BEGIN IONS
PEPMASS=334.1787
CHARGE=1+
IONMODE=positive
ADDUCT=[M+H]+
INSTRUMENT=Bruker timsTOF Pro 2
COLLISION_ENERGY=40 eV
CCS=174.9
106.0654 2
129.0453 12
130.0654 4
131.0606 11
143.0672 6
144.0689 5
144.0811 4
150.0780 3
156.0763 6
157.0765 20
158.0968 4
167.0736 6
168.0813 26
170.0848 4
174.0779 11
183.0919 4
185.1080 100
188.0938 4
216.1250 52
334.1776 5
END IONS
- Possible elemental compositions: C17H24ClN5 (-1.8 ppm), C18H19N7 (+3.7 ppm), C14H24FN3O5 (+4.3 ppm), C10H23N9O2S (+5.6 ppm), C15H23N7S (-6.4 ppm); 32 CHNOPSFCl formulas within 10 ppm
- Best-fit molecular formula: C18H19N7
- Major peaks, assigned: 216.1250 C11H14N5+; 185.1080 C12H13N2+; 168.0813 C12H10N+; 157.0765 C10H9N2+; 129.0453 C8H5N2+
- Double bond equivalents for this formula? 13
- Identify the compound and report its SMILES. c1cccc(N2CCCC(Nc3ncnc4c3cnn4C)C2)c1C#N
